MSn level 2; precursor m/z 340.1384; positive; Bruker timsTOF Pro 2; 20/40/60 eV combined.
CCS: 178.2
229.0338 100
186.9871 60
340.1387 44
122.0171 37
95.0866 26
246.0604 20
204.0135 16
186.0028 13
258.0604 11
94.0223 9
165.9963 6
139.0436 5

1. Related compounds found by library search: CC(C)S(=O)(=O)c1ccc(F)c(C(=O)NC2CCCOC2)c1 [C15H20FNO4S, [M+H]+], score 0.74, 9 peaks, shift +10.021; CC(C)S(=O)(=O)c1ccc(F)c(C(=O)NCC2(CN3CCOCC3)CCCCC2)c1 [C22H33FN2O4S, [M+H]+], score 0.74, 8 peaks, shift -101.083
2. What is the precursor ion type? [M+H]+
3. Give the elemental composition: C17H22FNO3S
4. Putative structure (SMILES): CC(C)S(=O)(=O)c1ccc(F)c(C(=O)NCC2CC=CCC2)c1
